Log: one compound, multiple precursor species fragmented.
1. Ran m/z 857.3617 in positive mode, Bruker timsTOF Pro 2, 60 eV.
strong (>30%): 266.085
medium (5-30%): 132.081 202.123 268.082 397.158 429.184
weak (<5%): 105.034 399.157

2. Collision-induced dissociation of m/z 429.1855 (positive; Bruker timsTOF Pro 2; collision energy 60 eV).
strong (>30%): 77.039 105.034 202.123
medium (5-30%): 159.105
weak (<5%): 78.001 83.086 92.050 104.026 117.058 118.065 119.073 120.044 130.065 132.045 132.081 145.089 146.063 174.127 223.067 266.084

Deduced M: 428.1772 from 857.3617 as [2M+H]+, 428.1782 from 429.1855 as [M+H]+.
Question: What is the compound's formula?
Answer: C23H28N2O4S
Question: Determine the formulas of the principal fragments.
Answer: from the [2M+H]+ precursor, 429.184 C23H29N2O4S+; 266.085 C13H16NO3S+; 132.081 C9H10N+; 105.034 C7H5O+
Question: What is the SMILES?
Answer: COC1Cc2ccccc2N(C(=O)c2ccc(S(=O)(=O)N3CCCCC3C)cc2)C1
